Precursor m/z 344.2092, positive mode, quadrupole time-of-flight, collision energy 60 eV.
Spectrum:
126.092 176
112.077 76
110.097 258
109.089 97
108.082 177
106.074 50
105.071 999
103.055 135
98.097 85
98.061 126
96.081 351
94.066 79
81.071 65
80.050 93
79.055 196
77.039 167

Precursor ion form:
[M+H]+
What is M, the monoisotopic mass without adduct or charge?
343.2008
Formula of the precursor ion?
C18H26N5O2+
Composition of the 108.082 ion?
C7H10N+
Neutral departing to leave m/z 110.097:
C11H14N4O2
What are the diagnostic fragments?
77.039 = phenyl
State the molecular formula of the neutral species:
C18H25N5O2
Output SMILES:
Cc1cccc(CNC(=O)CN2CCCC(O)(Cn3ccnn3)C2)c1
Common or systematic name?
2-{3-hydroxy-3-[(1H-1,2,3-triazol-1-yl)methyl]piperidin-1-yl}-N-[(3-methylphenyl)methyl]acetamide
